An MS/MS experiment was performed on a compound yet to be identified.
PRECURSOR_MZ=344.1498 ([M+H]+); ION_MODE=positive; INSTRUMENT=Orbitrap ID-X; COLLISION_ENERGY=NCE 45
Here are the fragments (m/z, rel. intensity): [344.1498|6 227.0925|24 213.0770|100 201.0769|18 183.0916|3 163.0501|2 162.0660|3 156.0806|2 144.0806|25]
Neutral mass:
343.1433
Assign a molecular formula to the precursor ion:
C20H18N5O+
Which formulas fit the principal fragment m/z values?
227.0925 C12H11N4O+, 213.0770 C11H9N4O+, 144.0806 C10H10N+
Identify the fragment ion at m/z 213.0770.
C11H9N4O+
Which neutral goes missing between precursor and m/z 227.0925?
C8H7N
From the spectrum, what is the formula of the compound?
C20H17N5O
Hydrogen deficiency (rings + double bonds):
15
What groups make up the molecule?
benzene ring; indole; furan; pyrimidine
Structural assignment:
c1coc(-c2ccnc3nc(CCCc4c[nH]c5ccccc45)nn23)c1
